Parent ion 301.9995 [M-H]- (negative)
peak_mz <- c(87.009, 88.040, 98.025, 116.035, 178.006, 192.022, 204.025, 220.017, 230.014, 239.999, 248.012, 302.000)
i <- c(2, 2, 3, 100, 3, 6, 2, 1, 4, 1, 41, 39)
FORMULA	C12H11Cl2NO4
RDBE	7
SMILES	O=C(Cc1c(Cl)cccc1Cl)N1CC(O)(C(=O)O)C1
NAME	1-[2-(2,6-dichlorophenyl)acetyl]-3-hydroxyazetidine-3-carboxylic acid
INSTRUMENT	Bruker timsTOF Pro 2
COLLISION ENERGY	20 eV
CCS	168.2
